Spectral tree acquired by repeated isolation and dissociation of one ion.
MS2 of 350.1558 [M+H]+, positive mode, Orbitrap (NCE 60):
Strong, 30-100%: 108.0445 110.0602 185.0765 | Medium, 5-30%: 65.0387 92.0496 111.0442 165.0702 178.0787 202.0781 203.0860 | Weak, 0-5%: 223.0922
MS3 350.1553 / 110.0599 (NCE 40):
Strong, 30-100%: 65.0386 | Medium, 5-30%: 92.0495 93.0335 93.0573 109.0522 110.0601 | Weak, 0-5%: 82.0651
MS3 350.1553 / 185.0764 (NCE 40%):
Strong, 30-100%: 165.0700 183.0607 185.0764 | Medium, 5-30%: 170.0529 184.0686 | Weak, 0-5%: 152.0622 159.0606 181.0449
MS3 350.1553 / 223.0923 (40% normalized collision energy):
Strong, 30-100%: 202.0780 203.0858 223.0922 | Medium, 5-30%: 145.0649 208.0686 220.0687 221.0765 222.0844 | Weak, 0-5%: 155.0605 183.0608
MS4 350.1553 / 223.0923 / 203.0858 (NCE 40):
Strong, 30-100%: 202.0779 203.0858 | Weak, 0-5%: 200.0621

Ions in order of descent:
C22H21FNO2+, minus C16H13FO gives C6H8NO+
C22H21FNO2+, minus C9H11NO2 gives C13H10F+
C22H21FNO2+, minus C6H9NO2 gives C16H12F+, minus FH gives C16H11+
FORMULA	C22H20FNO2
SMILES	O=C(CCCc1ccc(-c2ccccc2F)cc1)Nc1ccc(O)cc1
NAME	CMPD1
